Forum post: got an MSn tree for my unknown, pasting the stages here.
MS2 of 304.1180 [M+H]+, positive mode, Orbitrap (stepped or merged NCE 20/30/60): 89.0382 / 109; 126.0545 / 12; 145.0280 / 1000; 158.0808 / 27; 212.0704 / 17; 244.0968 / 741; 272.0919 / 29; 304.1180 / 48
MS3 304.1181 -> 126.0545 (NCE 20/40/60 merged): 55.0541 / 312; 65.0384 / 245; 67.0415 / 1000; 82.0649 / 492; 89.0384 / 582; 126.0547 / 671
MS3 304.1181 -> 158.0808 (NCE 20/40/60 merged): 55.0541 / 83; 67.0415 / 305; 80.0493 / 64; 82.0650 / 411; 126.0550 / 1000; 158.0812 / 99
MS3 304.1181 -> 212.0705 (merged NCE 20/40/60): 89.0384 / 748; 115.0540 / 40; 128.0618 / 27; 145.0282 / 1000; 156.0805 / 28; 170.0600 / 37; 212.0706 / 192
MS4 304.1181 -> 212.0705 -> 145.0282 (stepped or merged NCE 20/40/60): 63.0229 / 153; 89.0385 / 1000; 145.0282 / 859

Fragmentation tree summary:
C16H18NO5+ -(C10H10O3)-> C6H8NO2+
C16H18NO5+ -(C9H6O2)-> C7H12NO3+
C16H18NO5+ -(C3H8O3)-> C13H10NO2+ -(C4H5N)-> C9H5O2+
- Which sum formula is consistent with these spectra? C16H17NO5
- Structural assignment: COC(=O)C1CC(OC)CN1C(=O)c1cc2ccccc2o1
